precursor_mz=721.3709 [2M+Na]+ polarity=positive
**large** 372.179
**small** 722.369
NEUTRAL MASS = 349.1903
FORMULA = C20H23N5O
PRECURSOR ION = C40H46N10NaO2+
INSTRUMENT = Bruker timsTOF Pro 2
COLLISION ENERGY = stepped 20/40/60 eV
CCS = 281.1
